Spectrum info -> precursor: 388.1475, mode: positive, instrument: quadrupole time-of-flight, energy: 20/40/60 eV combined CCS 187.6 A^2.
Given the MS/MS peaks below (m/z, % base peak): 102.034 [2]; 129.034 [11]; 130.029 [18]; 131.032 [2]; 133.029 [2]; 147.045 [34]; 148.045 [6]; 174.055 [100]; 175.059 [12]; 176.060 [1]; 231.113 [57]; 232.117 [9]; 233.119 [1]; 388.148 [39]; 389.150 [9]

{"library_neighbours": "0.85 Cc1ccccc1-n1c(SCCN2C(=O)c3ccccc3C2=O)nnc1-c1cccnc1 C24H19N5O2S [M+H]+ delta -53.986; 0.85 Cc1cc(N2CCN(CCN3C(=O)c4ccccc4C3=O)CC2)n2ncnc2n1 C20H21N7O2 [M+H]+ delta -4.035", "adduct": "[M+H]+", "neutral_mass": "387.1394", "candidate_formulas": "C21H23FNO3P (+0.7 ppm), C12H21ClF3N7O2 (+1.3 ppm), C20H19F2N3O3 (+2.0 ppm), C12H18FN9O5 (-3.3 ppm), C19H27Cl2NO3 (+8.8 ppm); 108 CHNOPSFCl formulas within 10 ppm", "formula": "C20H19F2N3O3", "smiles": "CCN(CCN1C(=O)c2ccccc2C1=O)CC(=O)Nc1c(F)cccc1F", "name": "N-(2,6-difluorophenyl)-2-{[2-(1,3-dioxo-2,3-dihydro-1H-isoindol-2-yl)ethyl](ethyl)amino}acetamide"}
